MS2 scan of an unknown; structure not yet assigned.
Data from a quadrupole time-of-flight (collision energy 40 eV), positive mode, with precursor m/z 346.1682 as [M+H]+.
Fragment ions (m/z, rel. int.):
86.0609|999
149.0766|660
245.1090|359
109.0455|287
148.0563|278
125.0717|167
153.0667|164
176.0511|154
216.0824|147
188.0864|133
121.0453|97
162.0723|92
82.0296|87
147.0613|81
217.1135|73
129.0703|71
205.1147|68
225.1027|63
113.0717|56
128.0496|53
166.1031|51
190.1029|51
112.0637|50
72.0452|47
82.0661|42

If [M+H]+ is correct, the neutral compound is 346.1682 - 1.0073 = 345.1609 Da.
Mass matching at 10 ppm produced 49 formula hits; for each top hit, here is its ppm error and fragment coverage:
C14H21F2N5O3 -0.9 ppm, 77%
C17H20FN5O2 +2.4 ppm, 100%
C15H25FN3O3P -2.4 ppm, 80%
C14H24FN5O2S -7.4 ppm, 83%
Chosen: C17H20FN5O2. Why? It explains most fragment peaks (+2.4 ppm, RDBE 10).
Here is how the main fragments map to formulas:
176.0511 C10H7FNO+, loss of C7H14N4O
162.0723 C10H9FN+, loss of C7H12N4O2
149.0766 C10H10F+, loss of C7H11N5O2
148.0563 C9H7FN+, loss of C8H14N4O2
121.0453 C8H6F+, loss of C9H15N5O2
109.0455 C7H6F+, loss of C10H15N5O2; fluorobenzyl
86.0609 C4H8NO+, loss of C13H13FN4O
Observed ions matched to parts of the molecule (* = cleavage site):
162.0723 *N1CCCC1c1cccc(F)c1
149.0766 *CCCC(*)c1cccc(F)c1
121.0453 *CC(*)c1cccc(F)c1
109.0455 *C(*)c1cccc(F)c1
In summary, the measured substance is CN(C)C(=O)Cn1cc(C(=O)N2CCCC2c2cccc(F)c2)nn1, of composition C17H20FN5O2.
